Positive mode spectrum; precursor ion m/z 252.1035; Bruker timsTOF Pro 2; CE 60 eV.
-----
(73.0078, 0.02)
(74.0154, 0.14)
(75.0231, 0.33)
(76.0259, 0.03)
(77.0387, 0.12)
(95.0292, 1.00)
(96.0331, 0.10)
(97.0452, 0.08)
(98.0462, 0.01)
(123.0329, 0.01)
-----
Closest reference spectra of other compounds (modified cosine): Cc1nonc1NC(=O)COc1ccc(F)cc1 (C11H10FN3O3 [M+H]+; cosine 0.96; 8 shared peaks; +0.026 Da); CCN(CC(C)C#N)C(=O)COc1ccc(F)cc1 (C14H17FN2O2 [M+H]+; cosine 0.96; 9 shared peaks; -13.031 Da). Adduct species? [M+H-NH3]+. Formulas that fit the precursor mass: C15H21ClO2 (-0.9 ppm), C13H17FN2O3 (+1.7 ppm), C11H19F3N2S (+2.5 ppm); 20 CHNOPSFCl formulas within 10 ppm. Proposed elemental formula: C13H17FN2O3. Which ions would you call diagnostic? 77.0387 = phenyl. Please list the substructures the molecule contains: amide; benzene ring; aryl fluoride. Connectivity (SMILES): CC(C)(CNC(=O)COc1cccc(F)c1)C(N)=O. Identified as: 3-[2-(3-fluorophenoxy)acetamido]-2,2-dimethylpropanamide.
